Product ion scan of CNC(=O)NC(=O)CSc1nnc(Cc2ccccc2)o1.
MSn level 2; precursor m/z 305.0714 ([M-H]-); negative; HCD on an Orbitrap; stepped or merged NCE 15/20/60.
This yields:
248.0499; 100 <C11H10N3O2S-> / 191.0281; 14 <C9H7N2OS-> / 174.0668; 6 / 159.0559; 5 / 146.0151; 2 <C4H6N2O2S-> / 130.0077; 47 <C3H4N3OS-> / 114.9972; 10 <C3H3N2OS-> / 113.9892; 5 <C3H2N2OS-> / 68.0013; 3 <C2N2O-> / 57.9754; 31 <CNS-> / 41.9982; 17 <CNO->
